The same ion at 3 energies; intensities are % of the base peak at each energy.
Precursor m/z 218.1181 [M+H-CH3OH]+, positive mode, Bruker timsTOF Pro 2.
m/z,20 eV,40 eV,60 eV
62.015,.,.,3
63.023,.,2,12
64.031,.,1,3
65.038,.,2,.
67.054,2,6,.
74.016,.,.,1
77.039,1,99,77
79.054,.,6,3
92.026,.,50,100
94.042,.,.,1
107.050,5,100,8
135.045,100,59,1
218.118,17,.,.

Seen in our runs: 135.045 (C8H7O2+) tops the low-energy scan, 92.026 (C6H4O+) tops the high-energy scan.
- Major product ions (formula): 135.045 C8H7O2+; 107.050 C7H7O+; 92.026 C6H4O+; 77.039 C6H5+; 63.023 C5H3+
- What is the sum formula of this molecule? C14H19NO3
- Proposed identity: N-(2-cyclopropyl-2-methoxyethyl)-3-methoxybenzamide
- Structure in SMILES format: COc1cccc(C(=O)NCC(OC)C2CC2)c1
